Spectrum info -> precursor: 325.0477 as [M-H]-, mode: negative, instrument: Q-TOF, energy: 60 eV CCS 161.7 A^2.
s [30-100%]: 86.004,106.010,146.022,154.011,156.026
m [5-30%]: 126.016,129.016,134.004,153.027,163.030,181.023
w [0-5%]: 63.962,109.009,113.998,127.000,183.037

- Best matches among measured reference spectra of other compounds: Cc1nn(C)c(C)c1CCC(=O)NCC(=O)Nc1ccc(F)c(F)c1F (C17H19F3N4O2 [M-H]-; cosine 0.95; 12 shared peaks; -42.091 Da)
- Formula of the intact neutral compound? C11H13F3N2O4S
- Main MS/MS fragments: 156.026 C7H4F2NO-; 154.011 C7H2F2NO-; 153.027 C7H3F2N2-; 146.022 C6H3F3N-; 134.004 C7HFNO-; 126.016 C6H2F2N-; 106.010 C6HFN-
- Best-matching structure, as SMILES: COCCS(=O)(=O)NCC(=O)Nc1ccc(F)c(F)c1F
- Substance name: 2-(2-methoxyethanesulfonamido)-N-(2,3,4-trifluorophenyl)acetamide
